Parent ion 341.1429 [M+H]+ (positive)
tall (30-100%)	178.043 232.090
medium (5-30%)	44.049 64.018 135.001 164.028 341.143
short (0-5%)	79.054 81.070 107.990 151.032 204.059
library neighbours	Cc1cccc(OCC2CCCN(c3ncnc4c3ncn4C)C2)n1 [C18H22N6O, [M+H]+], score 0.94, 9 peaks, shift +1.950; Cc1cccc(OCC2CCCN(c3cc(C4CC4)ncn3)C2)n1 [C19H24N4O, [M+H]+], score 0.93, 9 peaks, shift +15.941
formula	C18H20N4OS
precursor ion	C18H21N4OS+
fragments	232.090 C12H14N3S+, 178.043 C8H8N3S+, 164.028 C7H6N3S+, 135.001 C6H3N2S+, 44.049 C2H6N+
groups	pyridine, piperidine, thiophene, pyrimidine
smiles	Cc1cccc(OCC2CCCN(c3ncnc4ccsc34)C2)n1
instrument	Orbitrap ID-X, MSn scans merged into one pseudo-MS2
collision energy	NCE 20/30/40/60 merged
